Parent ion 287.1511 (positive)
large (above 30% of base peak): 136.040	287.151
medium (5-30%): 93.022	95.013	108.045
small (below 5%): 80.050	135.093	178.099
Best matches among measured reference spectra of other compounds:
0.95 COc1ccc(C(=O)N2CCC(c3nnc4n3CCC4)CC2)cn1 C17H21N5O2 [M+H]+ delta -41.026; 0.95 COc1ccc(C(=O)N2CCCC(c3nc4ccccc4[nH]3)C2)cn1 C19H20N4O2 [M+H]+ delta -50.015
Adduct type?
[M+H]+
State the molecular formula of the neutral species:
C15H18N4O2
Name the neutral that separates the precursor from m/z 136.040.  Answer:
C8H13N3
Functional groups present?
amide; methoxy; pyridine; piperidine; imidazole
Translate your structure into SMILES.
COc1ccc(C(=O)N2CCCC(c3ncc[nH]3)C2)cn1
Instrument:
Bruker timsTOF Pro 2
CE:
20/40/60 eV combined
CCS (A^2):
167.8
